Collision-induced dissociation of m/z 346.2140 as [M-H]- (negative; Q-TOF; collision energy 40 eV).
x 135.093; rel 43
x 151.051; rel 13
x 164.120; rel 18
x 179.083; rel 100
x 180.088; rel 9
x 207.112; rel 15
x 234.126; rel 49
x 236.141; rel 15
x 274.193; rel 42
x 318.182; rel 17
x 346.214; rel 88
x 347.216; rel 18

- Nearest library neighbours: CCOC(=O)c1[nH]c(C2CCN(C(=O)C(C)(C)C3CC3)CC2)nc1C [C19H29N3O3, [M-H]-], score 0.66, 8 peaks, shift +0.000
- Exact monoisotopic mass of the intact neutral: 347.2209
- Formula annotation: C19H29N3O3
- Resolved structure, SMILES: C=C(C)C(C)(C)C(=O)N1CCC(c2nc(C)c(C(=O)OCC)[nH]2)CC1
